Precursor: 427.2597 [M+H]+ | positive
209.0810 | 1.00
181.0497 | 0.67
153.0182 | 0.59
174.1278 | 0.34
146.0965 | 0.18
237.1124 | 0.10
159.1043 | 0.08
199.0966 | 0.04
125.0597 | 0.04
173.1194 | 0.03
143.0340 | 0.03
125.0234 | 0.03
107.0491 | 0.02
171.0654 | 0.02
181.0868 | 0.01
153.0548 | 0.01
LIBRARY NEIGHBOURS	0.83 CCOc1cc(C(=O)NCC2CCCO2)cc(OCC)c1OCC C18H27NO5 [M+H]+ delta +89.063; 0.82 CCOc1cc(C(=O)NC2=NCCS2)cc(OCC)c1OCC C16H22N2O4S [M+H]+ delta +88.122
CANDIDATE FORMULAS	C25H34N2O4 (+1.3 ppm), C15H32F2N8O4 (+2.3 ppm), C28H33F3 (-2.4 ppm), C23H39FN2S2 (-3.4 ppm); 35 CHNOPSFCl formulas within 5 ppm
FORMULA	C25H34N2O4
FRAGMENTS	237.1124 C13H17O4+; 209.0810 C11H13O4+; 174.1278 C12H16N+; 159.1043 C11H13N+; 146.0965 C10H12N+
SMILES	CCOc1cc(C(=O)NCCc2ccc3c(c2)CCCN3C)cc(OCC)c1OCC
INSTRUMENT	Orbitrap ID-X
COLLISION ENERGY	NCE 60
